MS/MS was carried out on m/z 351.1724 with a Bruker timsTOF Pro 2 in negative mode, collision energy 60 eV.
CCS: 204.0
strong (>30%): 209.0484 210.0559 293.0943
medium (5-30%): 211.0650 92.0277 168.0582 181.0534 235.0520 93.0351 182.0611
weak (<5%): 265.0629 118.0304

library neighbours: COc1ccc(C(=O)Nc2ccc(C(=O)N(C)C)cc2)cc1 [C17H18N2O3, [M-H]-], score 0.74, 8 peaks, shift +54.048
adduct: [M-H]-
neutral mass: 352.1787
formula: C21H24N2O3
groups: amide, benzene ring
smiles: CC(C)COc1ccc(C(=O)Nc2cccc(C(=O)NC3CC3)c2)cc1
